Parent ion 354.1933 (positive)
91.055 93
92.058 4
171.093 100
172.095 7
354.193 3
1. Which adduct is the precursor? [M+H]+
2. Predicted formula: C19H23N5O2
3. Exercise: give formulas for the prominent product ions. 171.093 C11H11N2+; 91.055 C7H7+
4. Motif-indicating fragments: 91.055 = benzyl/tropylium
5. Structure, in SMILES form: Cn1cc(OC2CN(Cc3cnn(Cc4ccccc4)c3)CC2O)cn1
6. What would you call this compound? (3R,4R)-1-[(1-benzyl-1H-pyrazol-4-yl)methyl]-4-[(1-methyl-1H-pyrazol-4-yl)oxy]pyrrolidin-3-ol
7. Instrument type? Bruker timsTOF Pro 2
8. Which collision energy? 20/40/60 eV combined
9. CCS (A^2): 191.3
